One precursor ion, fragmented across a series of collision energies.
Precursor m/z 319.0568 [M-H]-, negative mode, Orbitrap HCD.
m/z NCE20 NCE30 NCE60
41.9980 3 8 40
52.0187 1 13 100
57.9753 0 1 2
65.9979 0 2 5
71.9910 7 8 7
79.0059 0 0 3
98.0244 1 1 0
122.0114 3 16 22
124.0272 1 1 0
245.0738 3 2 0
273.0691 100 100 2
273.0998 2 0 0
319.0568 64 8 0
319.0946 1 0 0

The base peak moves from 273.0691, C14H13N2O2S-, at the lowest energy to 52.0187, C3H2N-, at the highest.
Product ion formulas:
273.0691 C14H13N2O2S-, 52.0187 C3H2N-, 41.9980 CNO-
From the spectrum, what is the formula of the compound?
C15H16N2O2S2
Structure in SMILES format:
O=C(Nc1onc2c1CSC2)C1(c2cccs2)CCCC1
